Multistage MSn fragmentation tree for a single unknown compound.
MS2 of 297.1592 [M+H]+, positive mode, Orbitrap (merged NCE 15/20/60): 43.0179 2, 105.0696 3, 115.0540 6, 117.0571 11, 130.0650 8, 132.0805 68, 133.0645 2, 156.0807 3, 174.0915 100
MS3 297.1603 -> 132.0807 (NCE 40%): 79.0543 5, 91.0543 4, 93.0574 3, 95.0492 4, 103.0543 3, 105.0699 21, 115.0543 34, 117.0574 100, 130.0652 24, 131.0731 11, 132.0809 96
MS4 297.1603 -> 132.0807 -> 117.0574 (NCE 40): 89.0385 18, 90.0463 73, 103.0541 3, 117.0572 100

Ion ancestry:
C18H21N2O2+ -(C9H11NO2)-> C9H10N+ -(CH3)-> C8H7N+
Deduce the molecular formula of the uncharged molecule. C18H20N2O2. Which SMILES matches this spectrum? CC(=O)N1CCC(NCc2cccc(O)c2)c2ccccc21.
